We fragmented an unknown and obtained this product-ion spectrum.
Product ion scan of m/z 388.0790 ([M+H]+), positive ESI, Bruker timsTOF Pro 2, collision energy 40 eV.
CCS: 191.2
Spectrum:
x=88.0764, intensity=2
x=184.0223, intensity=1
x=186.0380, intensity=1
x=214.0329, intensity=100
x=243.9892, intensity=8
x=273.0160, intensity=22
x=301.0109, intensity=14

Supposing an [M+H]+ ion, M works out to 388.0790 - 1.0073 = 387.0717 Da.
For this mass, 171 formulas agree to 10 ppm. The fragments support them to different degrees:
C11H14F4N5O4P -0.6 ppm, 100%
C10H10F5N7O4 +0.7 ppm, 100%
C14H14FN3O9 +0.8 ppm, 100%
C18H17N3O3S2 +1.5 ppm, 100%
C12H15Cl2N9O2 -2.2 ppm, 100%
Both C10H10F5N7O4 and C18H17N3O3S2 rationalize the MS/MS pattern to the same extent, and the correct formula is C18H17N3O3S2 (+1.5 ppm, RDBE 12).
Top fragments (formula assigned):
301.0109 C14H9N2O2S2+, loss of morpholine (C4H9NO)
273.0160 C13H9N2OS2+, loss of C5H9NO2
243.9892 C12H6NOS2+, loss of C6H12N2O2
Substructure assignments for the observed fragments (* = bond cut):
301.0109 *C(=O)CSc1nc(O)c2c(-c3ccccc3)csc2n1
273.0160 *CSc1nc(O)c2c(-c3ccccc3)csc2n1
Compound: O=C(CSc1nc(O)c2c(-c3ccccc3)csc2n1)N1CCOCC1; Formula: C18H17N3O3S2
